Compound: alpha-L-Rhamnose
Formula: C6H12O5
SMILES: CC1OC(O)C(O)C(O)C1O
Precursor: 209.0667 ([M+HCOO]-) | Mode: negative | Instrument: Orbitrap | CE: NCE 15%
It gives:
strong (>30%): 59.013 [C2H3O2-] 44.998 [CHO2-] 89.024 [C3H5O3-] 103.040 [C4H7O3-] 163.061 [C6H11O5-]
medium (5-30%): 101.024 [C4H5O3-] 119.034 [C4H7O4-] 71.013 [C3H3O2-]
